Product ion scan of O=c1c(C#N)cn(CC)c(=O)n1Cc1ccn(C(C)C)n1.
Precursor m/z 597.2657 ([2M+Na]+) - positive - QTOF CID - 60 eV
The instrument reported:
strong (>30%): 310.128 147.066
medium (5-30%): 135.085 123.091
Collision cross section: 230.2
